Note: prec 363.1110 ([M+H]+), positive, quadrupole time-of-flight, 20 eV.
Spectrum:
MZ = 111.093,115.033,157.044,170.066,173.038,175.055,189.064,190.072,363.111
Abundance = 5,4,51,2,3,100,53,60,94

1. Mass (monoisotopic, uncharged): 362.1024
2. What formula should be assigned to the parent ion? C14H18F3N4O2S+
3. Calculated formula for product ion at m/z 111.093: C6H11N2+
4. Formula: C14H17F3N4O2S
5. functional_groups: aniline nitrogen; sulfonamide; benzene ring; imidazole; trifluoromethyl
6. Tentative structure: CCn1cc(S(=O)(=O)Nc2ccccc2NCC(F)(F)F)nc1C
